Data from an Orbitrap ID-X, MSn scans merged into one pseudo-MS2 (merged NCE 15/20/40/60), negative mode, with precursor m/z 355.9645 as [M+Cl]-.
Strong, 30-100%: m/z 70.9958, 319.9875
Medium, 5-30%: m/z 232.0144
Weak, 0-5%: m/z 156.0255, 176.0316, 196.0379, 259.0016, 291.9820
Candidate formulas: C11H7ClF3N3OS (+0.2 ppm), C14H9ClNO4P (-2.1 ppm), C10H6ClF2N3O5 (-4.1 ppm), C9H6F3N5OS2 (-4.6 ppm); 35 CHNOPSFCl formulas within 5 ppm
MolecularFormula: C11H7ClF3N3OS
Parent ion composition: C11H7Cl2F3N3OS-
Compound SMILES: Cc1nnsc1C(=O)Nc1cc(C(F)(F)F)ccc1Cl
